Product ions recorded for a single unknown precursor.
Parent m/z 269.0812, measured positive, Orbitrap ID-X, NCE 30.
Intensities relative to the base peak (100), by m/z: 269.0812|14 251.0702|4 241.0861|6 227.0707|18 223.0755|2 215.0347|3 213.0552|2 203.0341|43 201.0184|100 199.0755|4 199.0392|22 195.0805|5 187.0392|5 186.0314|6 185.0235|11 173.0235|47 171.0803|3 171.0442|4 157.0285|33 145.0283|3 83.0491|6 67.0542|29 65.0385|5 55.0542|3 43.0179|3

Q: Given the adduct [M+H-H2O]+, what is the neutral mass? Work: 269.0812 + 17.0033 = 286.0845 Da.
For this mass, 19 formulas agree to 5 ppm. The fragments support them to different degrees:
C8H16ClFN4O4 +0.3 ppm, 89%
C7H16FN4O5P +0.9 ppm, 98%
C16H14O5 +1.3 ppm, 100%
C14H16F2O2S +2.0 ppm, 85%
Result: C16H14O5 (+1.3 ppm, RDBE 10). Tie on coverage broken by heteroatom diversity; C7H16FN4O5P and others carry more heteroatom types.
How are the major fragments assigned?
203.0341 C11H7O4+, loss of C5H6
201.0184 C11H5O4+, loss of C5H8
173.0235 C10H5O3+, loss of C6H8O
157.0285 C10H5O2+, loss of C6H8O2
67.0542 C5H7+, loss of C11H6O4
Assigned: Heraclenin / C16H14O5 / CC1(C)OC1COc1c2occc2cc2ccc(=O)oc12
Pathway, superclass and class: Shikimates and Phenylpropanoids > Coumarins > Furocoumarins
Most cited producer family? Apiaceae
